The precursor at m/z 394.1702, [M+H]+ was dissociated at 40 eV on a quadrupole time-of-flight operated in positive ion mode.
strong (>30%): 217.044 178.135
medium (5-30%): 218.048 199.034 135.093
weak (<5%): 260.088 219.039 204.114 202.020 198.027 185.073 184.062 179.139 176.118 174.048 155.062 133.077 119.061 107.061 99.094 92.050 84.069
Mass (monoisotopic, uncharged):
393.1623
Best-matching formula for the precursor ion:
C21H24N5OS+
Identify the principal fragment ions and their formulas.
217.044 C11H9N2OS+, 199.034 C11H7N2S+, 178.135 C10H16N3+
Suggest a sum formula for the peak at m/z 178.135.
C10H16N3+
For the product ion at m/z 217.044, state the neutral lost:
C10H15N3
Proposed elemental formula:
C21H23N5OS
Degrees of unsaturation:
13
Substructures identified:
tertiary amine; urea; pyridine; piperazine; thiophene
What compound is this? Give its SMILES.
Cc1ccc(-c2ncccc2NC(=O)N2CCN(Cc3ccccn3)CC2)s1
